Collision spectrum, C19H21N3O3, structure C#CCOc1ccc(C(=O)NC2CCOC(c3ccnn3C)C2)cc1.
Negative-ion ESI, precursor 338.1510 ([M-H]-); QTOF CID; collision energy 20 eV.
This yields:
strong (>30%): 131.0501 [C9H7O-] 299.1273 [C16H17N3O3-] 338.1512 [C19H20N3O3-]
medium (5-30%): 120.0218 135.0331 [C7H5NO2-] 162.0557 [C9H8NO2-]
weak (<5%): 92.0276 176.0700 [C10H10NO2-] 271.0936 [C14H13N3O3-]
Ion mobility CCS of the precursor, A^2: 190.7
